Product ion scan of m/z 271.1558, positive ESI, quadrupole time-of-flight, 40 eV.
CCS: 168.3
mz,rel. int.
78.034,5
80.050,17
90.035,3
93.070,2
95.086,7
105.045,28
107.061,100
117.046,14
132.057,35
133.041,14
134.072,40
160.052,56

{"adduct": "[M+H]+", "candidate_formulas": "C7H20ClFN8 (+0.6 ppm), C15H18N4O (+1.7 ppm), C12H19FN4O2 (-2.5 ppm), C10H24FN2O3P (-8.6 ppm), C11H24ClFN2O2 (-9.3 ppm); 16 CHNOPSFCl formulas within 10 ppm", "formula": "C15H18N4O", "precursor_ion": "C15H19N4O+", "fragments": "160.052 C8H6N3O+, 134.072 C7H8N3+, 132.057 C7H6N3+, 117.046 C7H5N2+, 107.061 C6H7N2+, 105.045 C6H5N2+, 95.086 C7H11+, 80.050 C5H6N+", "smiles": "CC1CC1C1CC1NC(=O)Nc1cnn2ccccc12"}
